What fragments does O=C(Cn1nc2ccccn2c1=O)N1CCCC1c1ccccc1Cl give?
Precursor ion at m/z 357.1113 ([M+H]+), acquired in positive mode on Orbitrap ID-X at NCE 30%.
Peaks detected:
[148.0502] 100
[165.0462] 62
[95.0600] 25
[176.0452] 14
[145.0968] 10
[193.0719] 8
[130.0774] 7
[182.0729] 7
[129.0695] 7
[357.1110] 7
[125.0149] 6
[166.0052] 6
